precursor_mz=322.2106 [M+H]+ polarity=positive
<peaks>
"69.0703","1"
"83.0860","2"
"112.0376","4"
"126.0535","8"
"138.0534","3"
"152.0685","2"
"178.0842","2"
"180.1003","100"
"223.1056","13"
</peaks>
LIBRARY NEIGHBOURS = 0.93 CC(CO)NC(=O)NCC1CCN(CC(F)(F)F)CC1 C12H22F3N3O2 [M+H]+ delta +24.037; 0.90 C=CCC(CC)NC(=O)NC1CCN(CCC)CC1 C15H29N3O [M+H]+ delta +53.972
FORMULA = C15H26F3N3O
FRAGMENTS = 223.1056 C9H14F3N2O+; 180.1003 C8H13F3N+; 126.0535 C4H7F3N+; 112.0376 C3H5F3N+
GROUPS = tertiary amine, urea, piperidine, trifluoromethyl
NAME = 3-[(1-methylcyclobutyl)methyl]-1-{[1-(2,2,2-trifluoroethyl)piperidin-4-yl]methyl}urea
SMILES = FC(F)(F)CN1CCC(CNC(=O)NCC2(C)CCC2)CC1
INSTRUMENT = Bruker timsTOF Pro 2
COLLISION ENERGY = 40 eV
CCS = 173.7
